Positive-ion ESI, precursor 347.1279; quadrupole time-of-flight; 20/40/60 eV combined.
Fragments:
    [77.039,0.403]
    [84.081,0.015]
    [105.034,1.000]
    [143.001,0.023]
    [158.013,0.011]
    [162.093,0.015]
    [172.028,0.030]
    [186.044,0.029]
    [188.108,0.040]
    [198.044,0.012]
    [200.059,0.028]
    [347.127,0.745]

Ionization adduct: [M+H]+. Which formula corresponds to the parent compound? C17H19ClN4O2. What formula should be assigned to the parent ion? C17H20ClN4O2+. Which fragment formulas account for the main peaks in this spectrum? 188.108 C12H14NO+; 105.034 C7H5O+; 77.039 C6H5+. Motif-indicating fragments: 105.034 = benzoyl, 77.039 = phenyl. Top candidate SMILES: COc1ncc(Cl)c(N2CCCN(C(=O)c3ccccc3)CC2)n1. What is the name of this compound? 1-benzoyl-4-(5-chloro-2-methoxypyrimidin-4-yl)-1,4-diazepane.
